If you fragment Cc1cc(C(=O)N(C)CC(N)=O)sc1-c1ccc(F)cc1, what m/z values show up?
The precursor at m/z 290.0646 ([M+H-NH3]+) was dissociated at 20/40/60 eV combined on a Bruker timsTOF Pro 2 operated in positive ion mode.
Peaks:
• 127.0554:5
• 146.0535:9
• 147.0613:38
• 219.0281:100 = C12H8FOS+
Collision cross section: 164.7
